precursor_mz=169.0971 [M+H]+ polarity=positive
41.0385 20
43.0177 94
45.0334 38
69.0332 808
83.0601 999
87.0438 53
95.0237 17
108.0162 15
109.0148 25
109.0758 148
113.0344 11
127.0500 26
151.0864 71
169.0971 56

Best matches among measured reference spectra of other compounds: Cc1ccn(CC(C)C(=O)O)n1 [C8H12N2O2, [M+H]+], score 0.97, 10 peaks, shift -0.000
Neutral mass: 168.0899
Deduce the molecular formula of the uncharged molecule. C8H12N2O2
Interpreted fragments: 151.0864 C8H11N2O+; 109.0758 C6H9N2+; 83.0601 C4H7N2+; 69.0332 C4H5O+; 43.0177 C2H3O+
Proposed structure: O=C(O)CC(C)n1ccc(C)n1
Which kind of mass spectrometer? Orbitrap ID-X
CE: 30% (normalized)
